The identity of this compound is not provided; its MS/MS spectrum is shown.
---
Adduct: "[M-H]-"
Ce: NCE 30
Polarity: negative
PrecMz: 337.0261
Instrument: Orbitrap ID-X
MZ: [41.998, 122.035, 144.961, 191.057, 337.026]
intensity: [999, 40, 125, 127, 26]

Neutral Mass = 338.0337
Precursor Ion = C14H11Cl2N4O2-
Fragments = 191.057 C8H7N4O2-; 144.961 C6H3Cl2-; 122.035 C5H4N3O-; 41.998 CNO-
Diagnostic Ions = 41.998 = cyanate
Formula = C14H12Cl2N4O2
Rdbe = 10
Groups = amide, benzene ring, aryl chloride
Smiles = O=C(NCCNC(=O)c1ccc(Cl)cc1Cl)c1cnccn1
